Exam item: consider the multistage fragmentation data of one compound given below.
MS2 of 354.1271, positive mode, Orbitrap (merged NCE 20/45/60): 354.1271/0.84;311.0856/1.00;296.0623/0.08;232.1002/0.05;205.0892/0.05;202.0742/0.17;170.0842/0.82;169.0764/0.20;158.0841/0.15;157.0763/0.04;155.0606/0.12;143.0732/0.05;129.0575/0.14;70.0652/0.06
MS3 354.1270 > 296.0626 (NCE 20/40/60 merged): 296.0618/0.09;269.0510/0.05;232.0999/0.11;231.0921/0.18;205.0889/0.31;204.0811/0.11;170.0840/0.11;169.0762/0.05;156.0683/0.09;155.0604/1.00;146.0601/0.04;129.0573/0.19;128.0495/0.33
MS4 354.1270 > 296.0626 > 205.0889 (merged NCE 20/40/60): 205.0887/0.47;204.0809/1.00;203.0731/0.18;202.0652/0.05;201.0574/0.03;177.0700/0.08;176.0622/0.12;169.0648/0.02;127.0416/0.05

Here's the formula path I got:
C19H20N3O2S+ -(C3H8N)-> C16H12N2O2S+
{"adduct": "[M+H]+", "formula": "C19H19N3O2S", "class": "Diazinanes / Piperazines", "smiles": "O=S(=O)(c1ccccc1)c1cnc2c(N3CCNCC3)cccc2c1", "name": "Intepirdine"}
